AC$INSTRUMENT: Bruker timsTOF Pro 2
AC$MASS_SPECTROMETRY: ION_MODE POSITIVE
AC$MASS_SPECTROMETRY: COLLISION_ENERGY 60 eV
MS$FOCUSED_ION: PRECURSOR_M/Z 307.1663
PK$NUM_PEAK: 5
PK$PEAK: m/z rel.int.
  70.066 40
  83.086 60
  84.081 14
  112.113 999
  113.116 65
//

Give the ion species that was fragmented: [M+H]+
Determine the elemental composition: C16H22N2O4
Proposed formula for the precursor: C16H23N2O4+
Fragment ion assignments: 112.113 C7H14N+, 83.086 C6H11+, 70.066 C4H8N+
Peaks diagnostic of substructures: 70.066 = pyrrolinium (proline/pyrrolidine immonium)
Deduced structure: CC1(C)CCN(CC(=O)N2CCc3occc3C2C(=O)O)C1
